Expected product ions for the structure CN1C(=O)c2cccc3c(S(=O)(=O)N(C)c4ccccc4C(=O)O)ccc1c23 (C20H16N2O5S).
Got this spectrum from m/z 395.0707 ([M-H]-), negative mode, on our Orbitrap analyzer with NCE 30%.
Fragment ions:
strong (>30%): 285.1031 287.1188 351.0808 [C19H15N2O3S-]
medium (5-30%): 63.9622 [O2S-] 64.9700 [HO2S-] 106.0661 [C7H8N-] 170.0279 [C7H8NO2S-] 200.0716 246.0228 [C12H8NO3S-] 271.0874 272.0951 284.0954
weak (<5%): 182.0610 [C12H8NO-] 270.0805 283.0876 349.0669
